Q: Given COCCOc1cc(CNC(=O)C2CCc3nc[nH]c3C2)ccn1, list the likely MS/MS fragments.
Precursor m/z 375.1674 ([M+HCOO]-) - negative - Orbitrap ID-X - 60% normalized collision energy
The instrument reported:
major (> 30 %):
93.0451 [C5H5N2-]
moderate (5–30 %):
44.9976, 271.1189 [C14H15N4O2-]
minor (≤ 5 %):
119.0609 [C7H7N2-], 121.0763 [C7H9N2-], 177.0660 [C9H9N2O2-], 235.1080 [C12H15N2O3-], 329.1609 [C17H21N4O3-]
